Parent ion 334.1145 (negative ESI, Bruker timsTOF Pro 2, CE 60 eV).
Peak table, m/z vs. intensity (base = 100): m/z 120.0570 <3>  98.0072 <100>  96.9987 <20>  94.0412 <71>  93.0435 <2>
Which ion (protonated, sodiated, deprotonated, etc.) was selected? [M-H]-
Neutral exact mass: 335.1216
Precursor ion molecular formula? C15H17FN5OS-
Can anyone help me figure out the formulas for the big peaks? 98.0072 C4H4NS-; 96.9987 C4H3NS-; 94.0412 C4H4N3-
Assignment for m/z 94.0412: C4H4N3-
What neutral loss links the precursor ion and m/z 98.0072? C11H13FN4O
Give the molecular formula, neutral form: C15H18FN5OS
RDBE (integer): 9
Substructures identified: urea, pyrrolidine, thiophene
SMILES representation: CN(CC1CC(F)CN1c1cccnn1)C(=O)Nc1ccsc1
